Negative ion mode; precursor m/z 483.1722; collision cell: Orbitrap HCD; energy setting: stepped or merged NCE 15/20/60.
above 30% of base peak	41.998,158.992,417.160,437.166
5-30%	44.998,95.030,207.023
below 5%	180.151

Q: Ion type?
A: [M+HCOO]-
Q: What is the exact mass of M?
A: 438.1737
Q: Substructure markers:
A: 41.998 = cyanate
Q: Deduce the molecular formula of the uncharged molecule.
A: C20H27FN4O4S
Q: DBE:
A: 9
Q: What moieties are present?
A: amide; sulfone; tertiary amine; benzene ring; piperidine; aryl fluoride
Q: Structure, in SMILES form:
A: CC1CCCN(CCCNC(=O)c2nc(CCS(=O)(=O)c3ccc(F)cc3)no2)C1
Q: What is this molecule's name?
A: 3-[2-(4-FLUOROBENZENESULFONYL)ETHYL]-N-[3-(3-METHYLPIPERIDIN-1-YL)PROPYL]-1,2,4-OXADIAZOLE-5-CARBOXAMIDE
